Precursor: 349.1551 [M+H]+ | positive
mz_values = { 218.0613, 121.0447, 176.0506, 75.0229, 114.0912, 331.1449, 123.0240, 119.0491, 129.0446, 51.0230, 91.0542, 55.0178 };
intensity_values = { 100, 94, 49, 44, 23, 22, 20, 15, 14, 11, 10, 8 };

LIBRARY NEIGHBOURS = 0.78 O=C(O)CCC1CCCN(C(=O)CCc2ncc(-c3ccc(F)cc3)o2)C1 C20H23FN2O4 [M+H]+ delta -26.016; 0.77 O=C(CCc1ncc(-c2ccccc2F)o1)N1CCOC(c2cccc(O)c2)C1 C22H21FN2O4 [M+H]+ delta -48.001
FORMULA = C18H21FN2O4
NEUTRAL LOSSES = H2O (water) to 331.1449
SMILES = c1(-c2cnc(CCC(=O)N3CCOCC3CCO)o2)ccccc1F
INSTRUMENT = Orbitrap ID-X, MSn scans merged into one pseudo-MS2
COLLISION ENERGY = merged NCE 20/30/40/60
